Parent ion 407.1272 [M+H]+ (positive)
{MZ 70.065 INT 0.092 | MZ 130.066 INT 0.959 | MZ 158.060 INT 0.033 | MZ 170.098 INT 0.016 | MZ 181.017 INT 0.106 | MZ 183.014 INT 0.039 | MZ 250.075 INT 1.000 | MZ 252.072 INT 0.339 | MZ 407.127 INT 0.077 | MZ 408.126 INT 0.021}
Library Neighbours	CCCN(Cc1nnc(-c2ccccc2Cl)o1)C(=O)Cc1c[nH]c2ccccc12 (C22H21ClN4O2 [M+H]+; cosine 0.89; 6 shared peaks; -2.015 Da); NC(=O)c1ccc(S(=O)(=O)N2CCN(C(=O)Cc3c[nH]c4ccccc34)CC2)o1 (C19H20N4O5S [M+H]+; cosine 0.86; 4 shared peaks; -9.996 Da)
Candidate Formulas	C13H21F3N2O9 (0.0 ppm), C22H19ClN4O2 (+0.7 ppm), C25H15FN4O (-7.5 ppm), C18H14F4N6O (+8.4 ppm); 190 CHNOPSFCl formulas within 10 ppm
Formula	C22H19ClN4O2
Fragments	250.075 C12H13ClN3O+; 181.017 C8H6ClN2O+; 158.060 C10H8NO+; 130.066 C9H8N+; 70.065 C4H8N+
Diagnostic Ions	130.066 = indolylmethyl (quinolinium)
Smiles	O=C(Cc1c[nH]c2ccccc12)N(Cc1nnc(-c2ccccc2Cl)o1)C1CC1
Name	N-{[5-(2-chlorophenyl)-1,3,4-oxadiazol-2-yl]methyl}-N-cyclopropyl-2-(1H-indol-3-yl)acetamide
Instrument	Bruker timsTOF Pro 2
Collision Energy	20 eV
Ccs	192.7
